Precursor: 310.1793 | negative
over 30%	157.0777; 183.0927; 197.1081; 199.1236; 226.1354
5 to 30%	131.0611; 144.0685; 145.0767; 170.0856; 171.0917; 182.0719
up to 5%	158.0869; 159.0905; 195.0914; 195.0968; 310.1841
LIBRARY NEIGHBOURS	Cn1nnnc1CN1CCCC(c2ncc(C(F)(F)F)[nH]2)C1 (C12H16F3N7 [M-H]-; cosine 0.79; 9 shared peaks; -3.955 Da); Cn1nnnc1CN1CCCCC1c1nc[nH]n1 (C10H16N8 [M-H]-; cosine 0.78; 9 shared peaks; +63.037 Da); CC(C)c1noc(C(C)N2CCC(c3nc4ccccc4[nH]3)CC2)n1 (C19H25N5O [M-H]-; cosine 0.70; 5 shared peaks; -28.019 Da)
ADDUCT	[M-H]-
NEUTRAL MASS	311.1858
FORMULA	C16H21N7
FRAGMENTS	226.1354 C14H16N3-; 199.1236 C13H15N2-; 197.1081 C13H13N2-; 183.0927 C12H11N2-; 157.0777 C10H9N2-
SMILES	Cc1ccc2[nH]c(C3CCCN(Cc4nnnn4C)C3)nc2c1
INSTRUMENT	Bruker timsTOF Pro 2
COLLISION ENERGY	40 eV
CCS	174.1
